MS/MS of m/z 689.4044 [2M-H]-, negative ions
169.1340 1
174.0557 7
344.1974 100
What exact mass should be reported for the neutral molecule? 345.2052
Formula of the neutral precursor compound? C19H27N3O3
Which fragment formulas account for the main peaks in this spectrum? 344.1974 C19H26N3O3-, 174.0557 C10H8NO2-
Substructures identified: amide, lactam, primary amine, benzene ring
Candidate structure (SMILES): C1CCCCC1(CN)CC(=O)NC(C)c1ccc2c(c1)NC(=O)CO2
Instrument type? Bruker timsTOF Pro 2
Energy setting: 60 eV
Collision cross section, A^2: 268.3
